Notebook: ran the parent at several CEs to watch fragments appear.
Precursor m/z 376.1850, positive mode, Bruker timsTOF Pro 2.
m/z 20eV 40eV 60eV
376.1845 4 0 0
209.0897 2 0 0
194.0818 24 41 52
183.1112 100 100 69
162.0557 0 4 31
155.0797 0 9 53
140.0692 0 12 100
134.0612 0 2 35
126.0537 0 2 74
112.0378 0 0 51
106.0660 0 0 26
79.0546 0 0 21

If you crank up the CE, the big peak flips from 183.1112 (C7H14F3N2+) to 140.0692 (C5H9F3N+).
{"adduct": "[M+H]+", "formula": "C17H24F3N3O3", "smiles": "CCc1[nH]c(C(=O)N2CCCN(CC(F)(F)F)CC2)c(C)c1C(=O)OC"}
